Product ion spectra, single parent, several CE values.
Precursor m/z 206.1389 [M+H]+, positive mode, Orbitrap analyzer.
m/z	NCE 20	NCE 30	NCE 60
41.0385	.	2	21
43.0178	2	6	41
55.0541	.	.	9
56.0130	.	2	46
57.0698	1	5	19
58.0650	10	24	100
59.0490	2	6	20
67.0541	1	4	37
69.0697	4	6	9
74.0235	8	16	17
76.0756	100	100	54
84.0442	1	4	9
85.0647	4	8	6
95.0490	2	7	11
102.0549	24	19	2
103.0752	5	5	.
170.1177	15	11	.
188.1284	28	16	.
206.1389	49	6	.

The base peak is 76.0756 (C3H10NO+) when the collision energy is low and 58.0650 (C3H8N+) when it is high.
Q: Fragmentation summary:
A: 188.1284 C9H18NO3+, 170.1177 C9H16NO2+, 102.0549 C4H8NO2+, 95.0490 C6H7O+, 76.0756 C3H10NO+, 74.0235 C2H4NO2+, 67.0541 C5H7+, 59.0490 C3H7O+
Q: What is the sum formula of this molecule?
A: C9H19NO4
Q: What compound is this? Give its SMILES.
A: OCCCNC(=O)C(O)C(C)(C)CO
